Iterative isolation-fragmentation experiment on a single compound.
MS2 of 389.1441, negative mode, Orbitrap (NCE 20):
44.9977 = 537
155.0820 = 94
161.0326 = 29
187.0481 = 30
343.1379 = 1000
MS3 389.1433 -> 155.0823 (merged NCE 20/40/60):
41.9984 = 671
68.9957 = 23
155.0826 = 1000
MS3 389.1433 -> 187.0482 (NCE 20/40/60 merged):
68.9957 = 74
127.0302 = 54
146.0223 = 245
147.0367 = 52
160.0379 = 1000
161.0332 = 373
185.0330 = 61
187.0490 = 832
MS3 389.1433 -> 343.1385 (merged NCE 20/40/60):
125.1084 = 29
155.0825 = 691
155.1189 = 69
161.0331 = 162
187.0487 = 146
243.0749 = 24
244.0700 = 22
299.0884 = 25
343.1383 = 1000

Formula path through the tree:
C16H20F3N4O4- -(C9H9F3N2O2)-> C7H11N2O2-
C16H20F3N4O4- -(C8H14N2O4)-> C8H6F3N2-
C16H20F3N4O4- -(CH2O2)-> C15H18F3N4O2-
Adduct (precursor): [M+HCOO]-
Which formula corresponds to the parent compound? C15H19F3N4O2
In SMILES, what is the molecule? CC(C)CNC(=O)N1CCN(c2ccnc(C(F)(F)F)c2)C(=O)C1
